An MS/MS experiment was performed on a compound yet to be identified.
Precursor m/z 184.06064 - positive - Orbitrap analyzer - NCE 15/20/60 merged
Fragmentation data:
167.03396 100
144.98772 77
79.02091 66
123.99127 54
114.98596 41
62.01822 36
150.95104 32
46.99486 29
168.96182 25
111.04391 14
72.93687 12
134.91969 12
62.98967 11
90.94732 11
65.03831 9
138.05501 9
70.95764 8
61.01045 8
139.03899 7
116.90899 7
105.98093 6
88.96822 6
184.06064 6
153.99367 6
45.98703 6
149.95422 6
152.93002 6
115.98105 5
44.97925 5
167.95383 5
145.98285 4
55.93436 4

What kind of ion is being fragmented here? [M+H]+
Formula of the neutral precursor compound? C8H9NO4
Notes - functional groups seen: carboxylic acid; phenol; primary amine; benzene ring
Annotated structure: NC(C(=O)O)c1cc(O)cc(O)c1
Which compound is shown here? 3,5-Dihydroxyphenylglycine
